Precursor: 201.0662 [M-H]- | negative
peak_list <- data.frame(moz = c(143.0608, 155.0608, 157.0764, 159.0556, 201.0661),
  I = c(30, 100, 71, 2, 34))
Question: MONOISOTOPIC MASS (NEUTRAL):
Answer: 202.0742
Question: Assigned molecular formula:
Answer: C11H10N2O2
Question: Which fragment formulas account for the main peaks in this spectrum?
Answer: 157.0764 C10H9N2-, 155.0608 C10H7N2-, 143.0608 C9H7N2-
Question: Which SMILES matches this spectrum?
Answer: O=C(O)Cn1cncc1-c1ccccc1
Question: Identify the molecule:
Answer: 2-(5-phenyl-1H-imidazol-1-yl)acetic acid
Question: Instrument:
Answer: Orbitrap ID-X
Question: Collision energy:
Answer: NCE 15
